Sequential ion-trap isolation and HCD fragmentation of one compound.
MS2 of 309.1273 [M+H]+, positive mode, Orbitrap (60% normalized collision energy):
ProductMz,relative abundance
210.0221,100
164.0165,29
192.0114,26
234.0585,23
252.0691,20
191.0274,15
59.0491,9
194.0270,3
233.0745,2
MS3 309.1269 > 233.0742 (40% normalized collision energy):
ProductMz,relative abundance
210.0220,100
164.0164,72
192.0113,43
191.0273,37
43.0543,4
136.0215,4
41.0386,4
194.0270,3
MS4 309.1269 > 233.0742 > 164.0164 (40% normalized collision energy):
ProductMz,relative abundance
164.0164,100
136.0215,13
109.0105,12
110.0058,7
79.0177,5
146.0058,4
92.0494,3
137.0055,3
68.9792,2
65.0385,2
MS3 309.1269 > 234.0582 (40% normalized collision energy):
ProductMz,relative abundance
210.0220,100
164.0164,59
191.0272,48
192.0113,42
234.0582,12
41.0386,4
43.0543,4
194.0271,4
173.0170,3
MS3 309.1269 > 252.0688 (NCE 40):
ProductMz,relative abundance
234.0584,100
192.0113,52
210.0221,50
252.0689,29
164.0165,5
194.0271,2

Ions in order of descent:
C15H21N2O3S+ -(C3H8O2)-> C12H13N2OS+ -(C4H7N)-> C8H6NOS+
C15H21N2O3S+ -(C3H9NO)-> C12H12NO2S+
C15H21N2O3S+ -(C3H7N)-> C12H14NO3S+
FORMULA: C15H20N2O3S
NAME: N-(2-METHOXYETHYL)-2-METHYL-4-OXO-5-PROPYL-4H,5H-THIENO[3,2-C]PYRIDINE-3-CARBOXAMIDE
SMILES: CCCn1ccc2sc(C)c(C(=O)NCCOC)c2c1=O
